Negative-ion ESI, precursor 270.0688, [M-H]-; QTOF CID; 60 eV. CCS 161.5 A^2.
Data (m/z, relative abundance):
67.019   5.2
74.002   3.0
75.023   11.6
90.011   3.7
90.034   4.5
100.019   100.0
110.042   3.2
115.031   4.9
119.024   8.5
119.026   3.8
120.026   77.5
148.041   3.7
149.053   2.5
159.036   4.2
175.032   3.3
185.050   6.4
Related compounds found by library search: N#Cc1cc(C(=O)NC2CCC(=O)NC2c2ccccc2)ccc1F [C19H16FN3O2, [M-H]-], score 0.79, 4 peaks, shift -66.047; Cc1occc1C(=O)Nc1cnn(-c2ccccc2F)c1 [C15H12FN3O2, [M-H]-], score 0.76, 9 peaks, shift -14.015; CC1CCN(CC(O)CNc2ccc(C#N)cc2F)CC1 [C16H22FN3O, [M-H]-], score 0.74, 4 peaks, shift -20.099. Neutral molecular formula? C14H10FN3O2. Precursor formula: C14H9FN3O2-. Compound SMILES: O=C(Nc1cnn(-c2ccccc2F)c1)c1ccoc1. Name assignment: N-[1-(2-fluorophenyl)-1H-pyrazol-4-yl]furan-3-carboxamide.
